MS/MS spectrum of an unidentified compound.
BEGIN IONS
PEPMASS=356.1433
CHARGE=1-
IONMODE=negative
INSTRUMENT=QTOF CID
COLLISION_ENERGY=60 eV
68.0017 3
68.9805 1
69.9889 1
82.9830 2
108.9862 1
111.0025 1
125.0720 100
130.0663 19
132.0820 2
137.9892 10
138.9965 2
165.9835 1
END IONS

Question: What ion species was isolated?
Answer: [M-H]-
Question: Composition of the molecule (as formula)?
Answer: C19H23N3O2S
Question: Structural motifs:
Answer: amide, benzene ring, thiazole
Question: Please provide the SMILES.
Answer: Cc1cccc2c1CCN2C(=O)Cc1csc(NC(=O)C(C)(C)C)n1
